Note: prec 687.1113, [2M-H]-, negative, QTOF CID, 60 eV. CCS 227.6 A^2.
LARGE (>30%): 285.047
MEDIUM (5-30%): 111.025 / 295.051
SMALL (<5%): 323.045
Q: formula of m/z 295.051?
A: C11H11N4O4S-
Q: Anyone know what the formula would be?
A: C12H13FN4O5S
Q: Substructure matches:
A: carboxylic acid; sulfonamide; benzene ring; aryl fluoride
Q: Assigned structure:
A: Cn1ncnc1CNS(=O)(=O)c1ccc(OCC(=O)O)c(F)c1
Q: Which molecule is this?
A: 2-(2-fluoro-4-{[(1-methyl-1H-1,2,4-triazol-5-yl)methyl]sulfamoyl}phenoxy)acetic acid
